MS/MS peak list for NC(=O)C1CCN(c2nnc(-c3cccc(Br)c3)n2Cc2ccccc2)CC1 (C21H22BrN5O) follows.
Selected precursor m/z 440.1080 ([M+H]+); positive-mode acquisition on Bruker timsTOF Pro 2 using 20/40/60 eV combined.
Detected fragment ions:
```
"91.0546","100" "C7H7+"
"303.0247","11" "C13H12BrN4+"
"341.0403","3" "C16H14BrN4+"
"348.0465","6" "C14H15BrN5O+"
"395.0871","13" "C20H20BrN4+"
"423.0818","29" "C21H20BrN4O+"
"440.1088","55" "C21H23BrN5O+"
```
CCS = 196.4
